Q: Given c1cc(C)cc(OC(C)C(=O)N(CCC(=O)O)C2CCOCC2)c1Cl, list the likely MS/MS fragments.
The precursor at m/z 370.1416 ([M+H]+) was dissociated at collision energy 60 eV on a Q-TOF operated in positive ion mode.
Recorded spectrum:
high (>30%) at m/z 105.070, 125.015, 134.073, 141.047, 169.042.
mid (5-30%) at m/z 77.039, 79.055, 82.066, 83.050, 89.039, 91.054, 99.000, 100.076, 103.055, 112.076, 133.065.
Ion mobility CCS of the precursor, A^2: 184.6
